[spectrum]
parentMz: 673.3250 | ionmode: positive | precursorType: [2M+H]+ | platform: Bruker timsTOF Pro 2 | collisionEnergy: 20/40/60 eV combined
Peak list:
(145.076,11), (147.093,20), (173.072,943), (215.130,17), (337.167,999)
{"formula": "C19H20N4O2", "smiles": "Cc1nc2cc(C(=O)NCCNC(=O)c3ccccc3)ccc2n1C", "name": "N-{2-[(1,2-dimethyl-1H-1,3-benzodiazol-5-yl)formamido]ethyl}benzamide"}
